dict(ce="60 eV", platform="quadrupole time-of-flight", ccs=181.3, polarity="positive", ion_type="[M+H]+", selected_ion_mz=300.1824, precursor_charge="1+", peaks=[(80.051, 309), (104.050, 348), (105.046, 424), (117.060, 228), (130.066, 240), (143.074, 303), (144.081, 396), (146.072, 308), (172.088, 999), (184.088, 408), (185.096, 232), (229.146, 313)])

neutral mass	299.1746
precursor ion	C16H22N5O+
formula	C16H21N5O
groups	urea, pyridine, piperidine, pyrazole
smiles	CCNC(=O)N1CCC(c2cc(-c3ccncc3)[nH]n2)CC1
